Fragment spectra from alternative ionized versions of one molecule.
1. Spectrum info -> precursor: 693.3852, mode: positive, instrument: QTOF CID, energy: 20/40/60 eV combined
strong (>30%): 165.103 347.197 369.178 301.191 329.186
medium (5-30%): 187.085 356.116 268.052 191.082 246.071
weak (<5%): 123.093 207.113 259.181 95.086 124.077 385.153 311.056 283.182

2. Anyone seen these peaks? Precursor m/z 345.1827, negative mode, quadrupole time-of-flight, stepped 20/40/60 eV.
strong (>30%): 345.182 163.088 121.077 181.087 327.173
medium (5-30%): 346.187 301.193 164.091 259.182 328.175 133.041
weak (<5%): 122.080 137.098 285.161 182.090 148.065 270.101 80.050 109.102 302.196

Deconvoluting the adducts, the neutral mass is 346.1890 from 693.3852 as [2M+H]+; 346.1900 from 345.1827 as [M-H]-.
Formula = C19H26N2O4
Fragments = from the [M-H]- precursor, 327.173 C19H23N2O3-, 301.193 C18H25N2O2-, 181.087 C10H13O3-, 163.088 C9H11N2O-, 121.077 C7H9N2-
Name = 1-{[(3-acetamido-4-methylphenyl)carbamoyl]methyl}cycloheptane-1-carboxylic acid
Smiles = CC(=O)Nc1cc(NC(=O)CC2(C(=O)O)CCCCCC2)ccc1C
